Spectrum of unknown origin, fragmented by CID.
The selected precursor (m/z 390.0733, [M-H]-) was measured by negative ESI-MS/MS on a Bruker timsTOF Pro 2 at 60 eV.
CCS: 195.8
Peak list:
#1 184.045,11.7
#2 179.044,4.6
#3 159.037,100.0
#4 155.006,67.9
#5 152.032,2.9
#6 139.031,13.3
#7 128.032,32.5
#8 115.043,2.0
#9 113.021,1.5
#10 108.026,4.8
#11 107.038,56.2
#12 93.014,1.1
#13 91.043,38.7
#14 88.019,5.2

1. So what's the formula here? C18H15F2N3O3S
2. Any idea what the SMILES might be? CCS(=O)(=O)c1ccc(NC(=O)c2cnn(-c3ccc(F)cc3F)c2)cc1
3. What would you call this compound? 1-(2,4-difluorophenyl)-N-[4-(ethanesulfonyl)phenyl]-1H-pyrazole-4-carboxamide
